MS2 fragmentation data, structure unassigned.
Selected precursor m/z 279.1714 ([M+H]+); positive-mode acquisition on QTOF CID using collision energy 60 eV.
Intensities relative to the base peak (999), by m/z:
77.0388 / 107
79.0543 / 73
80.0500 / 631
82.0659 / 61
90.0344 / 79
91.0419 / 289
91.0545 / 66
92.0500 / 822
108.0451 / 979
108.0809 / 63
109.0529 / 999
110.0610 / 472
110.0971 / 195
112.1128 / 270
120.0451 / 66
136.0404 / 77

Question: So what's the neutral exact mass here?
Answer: 278.1630
Question: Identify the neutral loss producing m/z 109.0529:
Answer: C9H16NO2
Question: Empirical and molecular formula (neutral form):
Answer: C15H22N2O3
Question: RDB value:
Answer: 6
Question: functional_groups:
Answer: amide, methoxy, pyridine
Question: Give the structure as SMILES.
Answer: COCC1CCCN(C(=O)c2cc(C)nc(O)c2)CC1
